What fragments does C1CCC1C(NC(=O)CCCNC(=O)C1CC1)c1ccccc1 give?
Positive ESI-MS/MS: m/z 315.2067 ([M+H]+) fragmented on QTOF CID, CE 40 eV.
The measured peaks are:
|Product m/z|norm. int.|Ion|
|-----|-----|-----|
|67.0541|2.7|C5H7+|
|69.0335|8.0|C4H5O+|
|85.0760|2.5|C4H9N2+|
|86.0599|4.8|C4H8NO+|
|91.0542|100.0|C7H7+|
|117.0702|2.2|C9H9+|
|145.1018|5.3|C11H13+|
Collision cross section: 183.5
